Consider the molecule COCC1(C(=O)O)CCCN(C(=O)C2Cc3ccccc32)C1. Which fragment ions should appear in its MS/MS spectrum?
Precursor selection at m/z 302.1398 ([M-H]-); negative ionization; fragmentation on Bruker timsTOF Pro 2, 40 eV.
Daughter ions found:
103.0543	114	C8H7-
130.0421	128	C9H6O-
131.0500	999	C9H7O-
144.0454	160	C9H6NO-
146.0611	122	C9H8NO-
158.0604	71	C10H8NO-
172.0974	265	C8H14NO3-
182.0981	68	C13H12N-
196.0770	42	C13H10NO-
196.1113	38	C14H14N-
198.1285	62	C14H16N-
224.1066	95	C15H14NO-
226.1227	41	C15H16NO-
Collision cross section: 187.6
